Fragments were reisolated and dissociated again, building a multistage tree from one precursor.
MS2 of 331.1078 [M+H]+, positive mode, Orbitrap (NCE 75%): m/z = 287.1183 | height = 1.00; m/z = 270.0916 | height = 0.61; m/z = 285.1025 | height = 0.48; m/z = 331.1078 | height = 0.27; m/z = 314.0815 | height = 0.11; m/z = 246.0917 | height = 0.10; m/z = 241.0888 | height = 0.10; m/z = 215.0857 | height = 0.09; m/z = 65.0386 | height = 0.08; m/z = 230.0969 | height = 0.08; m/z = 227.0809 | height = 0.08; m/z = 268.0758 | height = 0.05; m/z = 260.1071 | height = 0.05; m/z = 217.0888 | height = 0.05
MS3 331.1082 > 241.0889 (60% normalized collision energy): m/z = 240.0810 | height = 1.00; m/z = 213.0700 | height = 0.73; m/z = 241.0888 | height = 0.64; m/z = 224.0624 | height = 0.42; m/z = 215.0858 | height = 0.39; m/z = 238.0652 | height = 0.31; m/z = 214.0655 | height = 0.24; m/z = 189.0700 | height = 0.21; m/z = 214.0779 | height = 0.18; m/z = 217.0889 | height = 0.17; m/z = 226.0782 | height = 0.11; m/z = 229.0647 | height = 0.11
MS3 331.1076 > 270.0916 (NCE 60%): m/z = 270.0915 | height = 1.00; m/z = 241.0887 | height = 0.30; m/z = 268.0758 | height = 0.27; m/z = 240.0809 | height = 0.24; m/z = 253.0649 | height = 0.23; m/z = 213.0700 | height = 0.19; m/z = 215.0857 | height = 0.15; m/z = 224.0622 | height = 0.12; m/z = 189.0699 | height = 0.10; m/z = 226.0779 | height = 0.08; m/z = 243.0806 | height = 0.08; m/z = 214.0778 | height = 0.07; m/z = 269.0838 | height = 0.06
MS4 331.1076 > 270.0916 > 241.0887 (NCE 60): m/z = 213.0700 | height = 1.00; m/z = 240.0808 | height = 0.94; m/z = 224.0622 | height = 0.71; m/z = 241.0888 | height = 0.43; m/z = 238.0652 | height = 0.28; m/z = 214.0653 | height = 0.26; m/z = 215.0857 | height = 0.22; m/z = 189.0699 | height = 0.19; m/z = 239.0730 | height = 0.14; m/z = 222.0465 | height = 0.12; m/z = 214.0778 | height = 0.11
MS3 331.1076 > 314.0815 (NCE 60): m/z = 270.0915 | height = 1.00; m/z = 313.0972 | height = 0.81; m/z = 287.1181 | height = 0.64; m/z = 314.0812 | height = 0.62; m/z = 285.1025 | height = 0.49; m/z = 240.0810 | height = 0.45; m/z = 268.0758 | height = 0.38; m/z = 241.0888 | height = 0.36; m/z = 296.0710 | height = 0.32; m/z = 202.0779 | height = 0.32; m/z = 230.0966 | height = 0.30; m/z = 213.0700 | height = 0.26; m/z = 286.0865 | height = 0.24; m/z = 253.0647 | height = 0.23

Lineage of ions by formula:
C20H15N2O3+ -(C2H4NO3)-> C18H11N+
C20H15N2O3+ -(CH3NO2)-> C19H12NO+ -(CHO)-> C18H11N+
C20H15N2O3+ -(H3N)-> C20H12NO3+
Formula: C20H14N2O3
Class: 1-benzopyrans
Smiles: N=c1ccc2c(-c3ccccc3C(=O)O)c3ccc(N)cc3oc-2c1
Name: Rhodamine 110
